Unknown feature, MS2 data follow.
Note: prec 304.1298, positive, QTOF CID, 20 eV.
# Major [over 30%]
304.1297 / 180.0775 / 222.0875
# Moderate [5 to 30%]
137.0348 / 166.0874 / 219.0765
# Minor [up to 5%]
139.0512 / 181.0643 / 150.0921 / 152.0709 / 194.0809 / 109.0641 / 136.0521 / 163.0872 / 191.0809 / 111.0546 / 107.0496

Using [M+H]+, the arithmetic 304.1298 - 1.0073 gives 303.1225 Da for M.
Filtering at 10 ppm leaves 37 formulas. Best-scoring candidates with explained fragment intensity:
C15H17N3O4 +2.0 ppm, 99%
C10H18ClN7O2 +4.9 ppm, 99%
C9H18N7O3P +5.4 ppm, 100%
C10H15F2N7O2 -9.9 ppm, 97%
Parsimony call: C15H17N3O4 (+2.0 ppm, RDBE 9) beats C9H18N7O3P, which covers the fragments equally but needs more heteroatom kinds.
Fragments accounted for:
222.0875 C10H12N3O3+, loss of C5H6O
180.0775 C8H10N3O2+, loss of C7H8O2
166.0874 C9H12NO2+, loss of C6H6N2O2
137.0348 C6H5N2O2+, loss of C9H13NO2
Fragments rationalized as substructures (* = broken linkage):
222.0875 *C1COCCN1C(=O)c1ccc(=O)n(C)n1
180.0775 *CCN(*)C(=O)c1ccc(=O)n(C)n1
166.0874 *N1CCOCC1c1ccc(C)o1
137.0348 *C(=O)c1ccc(=O)n(C)n1
Final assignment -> 2-methyl-6-[3-(5-methylfuran-2-yl)morpholine-4-carbonyl]-2,3-dihydropyridazin-3-one, C15H17N3O4, Cc1ccc(C2COCCN2C(=O)c2ccc(=O)n(C)n2)o1
